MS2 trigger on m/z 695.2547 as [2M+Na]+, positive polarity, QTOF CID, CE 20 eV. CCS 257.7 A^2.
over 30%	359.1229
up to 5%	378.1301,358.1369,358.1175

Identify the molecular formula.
C17H16N6O2
Major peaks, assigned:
359.1229 C17H16N6NaO2+
